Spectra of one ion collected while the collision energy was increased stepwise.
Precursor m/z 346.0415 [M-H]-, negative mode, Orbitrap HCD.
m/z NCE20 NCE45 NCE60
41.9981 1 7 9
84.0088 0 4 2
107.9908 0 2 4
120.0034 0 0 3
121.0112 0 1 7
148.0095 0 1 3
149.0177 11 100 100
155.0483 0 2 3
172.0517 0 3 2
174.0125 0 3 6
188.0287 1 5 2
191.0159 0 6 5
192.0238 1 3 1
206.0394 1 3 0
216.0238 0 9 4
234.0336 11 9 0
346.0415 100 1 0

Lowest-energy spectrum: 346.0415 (C16H13ClN3O2S-) on top. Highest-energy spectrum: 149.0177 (C7H5N2S-) on top.
1. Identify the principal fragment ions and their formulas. 234.0336 C10H8N3O2S-; 149.0177 C7H5N2S-
2. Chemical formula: C16H14ClN3O2S
3. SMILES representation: O=C(NCC(O)c1cccc(Cl)c1)c1cn[nH]c1-c1ccsc1
